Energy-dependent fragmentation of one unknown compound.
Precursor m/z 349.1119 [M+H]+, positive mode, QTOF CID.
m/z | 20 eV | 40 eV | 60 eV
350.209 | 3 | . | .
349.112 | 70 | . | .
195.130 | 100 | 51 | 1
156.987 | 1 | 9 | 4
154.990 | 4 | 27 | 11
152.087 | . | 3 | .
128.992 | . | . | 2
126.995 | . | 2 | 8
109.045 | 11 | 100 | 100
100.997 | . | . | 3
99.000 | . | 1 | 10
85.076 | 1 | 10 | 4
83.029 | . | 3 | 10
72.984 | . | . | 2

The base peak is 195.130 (C11H16FN2+) when the collision energy is low and 109.045 (C7H6F+) when it is high.
Identify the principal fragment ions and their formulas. 195.130 C11H16FN2+; 154.990 C7H4ClO2+; 109.045 C7H6F+; 99.000 C5H4Cl+; 85.076 C4H9N2+. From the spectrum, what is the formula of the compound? C18H18ClFN2O2. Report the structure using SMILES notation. O=C(c1cc(Cl)ccc1O)N1CCN(Cc2ccccc2F)CC1.
